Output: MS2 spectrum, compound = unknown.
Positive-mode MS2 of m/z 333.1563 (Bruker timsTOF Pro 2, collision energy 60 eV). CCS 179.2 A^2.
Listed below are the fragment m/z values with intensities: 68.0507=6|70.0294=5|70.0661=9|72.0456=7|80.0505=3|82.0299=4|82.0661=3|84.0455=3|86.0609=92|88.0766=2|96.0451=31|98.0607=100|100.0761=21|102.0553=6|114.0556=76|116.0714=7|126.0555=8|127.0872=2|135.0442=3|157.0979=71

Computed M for [M+H]+: 333.1563 - 1.0073 = 332.1490
Formula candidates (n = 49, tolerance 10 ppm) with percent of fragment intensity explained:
C16H20N4O4 +1.7 ppm, 100%
C13H21FN4O5 -1.7 ppm, 100%
C14H25N2O5P -3.3 ppm, 100%
C11H21ClN8O2 +4.3 ppm, 100%
Fragment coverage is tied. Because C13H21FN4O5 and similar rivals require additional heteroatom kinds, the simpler C16H20N4O4 is chosen (+1.7 ppm; RDBE 9).
Product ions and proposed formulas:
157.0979 C7H13N2O2+, loss of C9H8N2O2
114.0556 C5H8NO2+, loss of C11H13N3O2
100.0761 C5H10NO+, loss of C11H11N3O3; methylene-morpholinium
98.0607 C5H8NO+, loss of C11H13N3O3
96.0451 C5H6NO+, loss of C11H15N3O3
86.0609 C4H8NO+, loss of C12H13N3O3
70.0661 C4H8N+, loss of C12H13N3O4
Which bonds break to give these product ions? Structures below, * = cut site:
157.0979 *CN1CCOC(C(=O)NC)C1
100.0761 *CN1CCOC(*)C1
98.0607 *CN1CCOC(*)C1
96.0451 *CN1CCOC(*)C1
Match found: C16H20N4O4 / CNC(=O)C1CN(Cc2nnc(-c3ccccc3OC)o2)CCO1
The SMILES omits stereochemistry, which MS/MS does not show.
